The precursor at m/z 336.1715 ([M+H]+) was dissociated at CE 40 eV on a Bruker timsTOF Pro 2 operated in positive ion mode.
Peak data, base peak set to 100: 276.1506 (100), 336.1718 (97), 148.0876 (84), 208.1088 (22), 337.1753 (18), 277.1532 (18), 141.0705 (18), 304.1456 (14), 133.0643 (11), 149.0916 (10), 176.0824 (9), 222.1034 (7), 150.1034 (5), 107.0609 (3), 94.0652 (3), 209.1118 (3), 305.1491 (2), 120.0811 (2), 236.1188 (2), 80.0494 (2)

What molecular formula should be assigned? C20H21N3O2. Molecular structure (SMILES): n1nc2n(c1Cc1cccc3ccccc13)CCC(C(=O)OC)CC2.
